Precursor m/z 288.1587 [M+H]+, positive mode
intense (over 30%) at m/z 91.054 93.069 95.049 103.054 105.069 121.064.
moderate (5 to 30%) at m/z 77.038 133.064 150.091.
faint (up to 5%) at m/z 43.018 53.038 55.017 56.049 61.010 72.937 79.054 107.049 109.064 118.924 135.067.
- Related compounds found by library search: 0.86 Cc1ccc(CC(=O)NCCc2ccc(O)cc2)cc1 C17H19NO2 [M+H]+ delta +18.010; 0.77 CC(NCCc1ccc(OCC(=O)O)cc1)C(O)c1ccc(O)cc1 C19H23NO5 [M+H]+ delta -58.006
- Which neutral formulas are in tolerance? C11H22N5O2P (+1.1 ppm), C17H21NO3 (-2.5 ppm), C8H23FN5O3P (-2.9 ppm); 10 CHNOPSFCl formulas within 5 ppm
- Molecular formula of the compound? C17H21NO3
- Can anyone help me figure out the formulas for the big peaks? 121.064 C8H9O+; 103.054 C8H7+; 95.049 C6H7O+; 93.069 C7H9+; 91.054 C7H7+
- What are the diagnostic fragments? 107.049 = hydroxybenzyl; 91.054 = benzyl/tropylium; 77.038 = phenyl
- Proposed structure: CC(NCCc1ccc(O)cc1)C(O)c1ccc(O)cc1
- Name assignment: ritodrine
- Instrument: Orbitrap ID-X
- Collision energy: 60% (normalized)
